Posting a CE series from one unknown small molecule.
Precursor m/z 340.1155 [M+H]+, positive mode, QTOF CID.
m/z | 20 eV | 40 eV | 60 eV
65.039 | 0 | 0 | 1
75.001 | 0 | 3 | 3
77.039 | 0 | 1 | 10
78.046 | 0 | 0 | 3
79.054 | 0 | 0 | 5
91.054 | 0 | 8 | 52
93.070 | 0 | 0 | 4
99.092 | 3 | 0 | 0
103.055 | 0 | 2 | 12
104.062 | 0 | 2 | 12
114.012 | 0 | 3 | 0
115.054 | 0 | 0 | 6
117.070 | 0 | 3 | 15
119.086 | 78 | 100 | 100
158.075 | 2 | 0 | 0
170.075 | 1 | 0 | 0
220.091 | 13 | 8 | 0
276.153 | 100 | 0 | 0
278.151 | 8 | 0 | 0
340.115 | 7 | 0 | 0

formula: C15H21N3O2S2
name: 5-[(2,6-dimethylphenyl)methanesulfonyl]-N-(2-methylpropyl)-1,3,4-thiadiazol-2-amine
smiles: Cc1cccc(C)c1CS(=O)(=O)c1nnc(NCC(C)C)s1
